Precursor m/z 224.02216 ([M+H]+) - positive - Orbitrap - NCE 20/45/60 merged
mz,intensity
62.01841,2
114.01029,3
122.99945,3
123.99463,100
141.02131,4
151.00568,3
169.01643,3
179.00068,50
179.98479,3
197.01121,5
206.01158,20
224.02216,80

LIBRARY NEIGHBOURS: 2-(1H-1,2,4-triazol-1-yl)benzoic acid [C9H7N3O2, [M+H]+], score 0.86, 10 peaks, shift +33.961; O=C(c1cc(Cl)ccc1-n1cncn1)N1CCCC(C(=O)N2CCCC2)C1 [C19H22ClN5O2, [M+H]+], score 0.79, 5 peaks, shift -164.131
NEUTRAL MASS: 223.0149
CANDIDATE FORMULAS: C9H6ClN3O2 (+0.1 ppm), C7H2FN5O3 (+3.2 ppm), C5H7FN3O4P (-4.2 ppm), C6H7ClFN3O3 (-5.0 ppm); 7 CHNOPSFCl formulas within 5 ppm
FORMULA: C9H6ClN3O2
SMILES: O=C(O)c1cc(Cl)ccc1-n1cncn1
NAME: 5-CHLORO-2-(1H-1,2,4-TRIAZOL-1-YL)BENZOIC ACID
